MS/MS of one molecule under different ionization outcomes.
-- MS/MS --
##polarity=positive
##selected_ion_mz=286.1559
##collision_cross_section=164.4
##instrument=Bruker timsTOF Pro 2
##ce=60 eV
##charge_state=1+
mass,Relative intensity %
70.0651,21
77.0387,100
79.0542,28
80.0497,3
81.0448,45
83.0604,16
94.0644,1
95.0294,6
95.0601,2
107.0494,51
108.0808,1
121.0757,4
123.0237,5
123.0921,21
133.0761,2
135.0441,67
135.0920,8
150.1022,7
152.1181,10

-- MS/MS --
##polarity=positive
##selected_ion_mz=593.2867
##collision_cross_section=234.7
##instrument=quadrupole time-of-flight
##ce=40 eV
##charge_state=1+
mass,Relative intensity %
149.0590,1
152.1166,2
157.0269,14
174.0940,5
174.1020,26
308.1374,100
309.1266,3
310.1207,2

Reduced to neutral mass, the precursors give 285.1486 from 286.1559 as [M+H]+, 285.1487 from 593.2867 as [2M+Na]+.
MolecularFormula:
C16H19N3O2
Formula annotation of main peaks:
from the [2M+Na]+ precursor, 308.1374 C16H19N3NaO2+; 157.0269 C8H6NaO2+
Compound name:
5-methyl-2-[3-(1H-pyrazol-5-yl)piperidine-1-carbonyl]phenol
Which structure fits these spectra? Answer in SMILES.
Cc1ccc(C(=O)N2CCCC(c3ccn[nH]3)C2)c(O)c1
